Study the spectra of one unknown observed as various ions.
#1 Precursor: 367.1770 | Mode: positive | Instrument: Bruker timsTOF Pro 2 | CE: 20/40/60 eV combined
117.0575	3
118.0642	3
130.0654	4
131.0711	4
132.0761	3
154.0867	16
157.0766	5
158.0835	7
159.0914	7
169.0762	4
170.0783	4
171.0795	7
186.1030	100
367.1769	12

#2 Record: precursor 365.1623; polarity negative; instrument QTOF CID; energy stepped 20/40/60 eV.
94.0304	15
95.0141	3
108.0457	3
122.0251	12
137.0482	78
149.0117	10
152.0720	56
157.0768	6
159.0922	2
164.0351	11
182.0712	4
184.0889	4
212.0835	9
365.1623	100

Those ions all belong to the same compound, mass 366.1697 from 367.1770 as [M+H]+, 366.1696 from 365.1623 as [M-H]-.
So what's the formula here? C20H22N4O3. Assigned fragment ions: from the [M+H]+ precursor, 186.1030 C11H12N3+, 159.0914 C10H11N2+, 157.0766 C10H9N2+, 154.0867 C8H12NO2+, 130.0654 C9H8N+. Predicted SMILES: COc1cc(NC(=O)CNc2cc(-n3cccn3)ccc2C)cc(OC)c1. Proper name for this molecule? N-(3,5-dimethoxyphenyl)-2-{[2-methyl-5-(1H-pyrazol-1-yl)phenyl]amino}acetamide.
